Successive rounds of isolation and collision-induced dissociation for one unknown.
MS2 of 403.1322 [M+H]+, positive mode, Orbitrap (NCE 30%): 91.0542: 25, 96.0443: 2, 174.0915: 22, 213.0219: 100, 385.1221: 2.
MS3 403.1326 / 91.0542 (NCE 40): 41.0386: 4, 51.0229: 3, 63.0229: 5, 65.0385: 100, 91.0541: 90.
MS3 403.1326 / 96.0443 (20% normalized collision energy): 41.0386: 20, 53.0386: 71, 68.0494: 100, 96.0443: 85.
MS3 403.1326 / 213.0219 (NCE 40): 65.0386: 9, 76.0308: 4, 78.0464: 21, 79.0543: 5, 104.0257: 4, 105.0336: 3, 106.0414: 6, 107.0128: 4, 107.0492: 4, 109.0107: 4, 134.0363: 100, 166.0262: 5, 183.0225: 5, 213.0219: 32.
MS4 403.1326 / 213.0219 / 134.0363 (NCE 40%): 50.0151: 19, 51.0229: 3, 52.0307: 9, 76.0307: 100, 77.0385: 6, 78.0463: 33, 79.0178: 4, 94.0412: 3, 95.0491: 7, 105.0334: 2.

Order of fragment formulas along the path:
C20H23N2O5S+, minus C13H16N2O5S gives C7H7+
C20H23N2O5S+, minus C15H17NO4S gives C5H6NO+
C20H23N2O5S+, minus C11H14N2O gives C9H9O4S+, minus CH3O2S gives C8H6O2+
formula	C20H22N2O5S
smiles	COc1ccc(S(C)(=O)=O)cc1C(=O)NC1CCN(Cc2ccccc2)C1=O
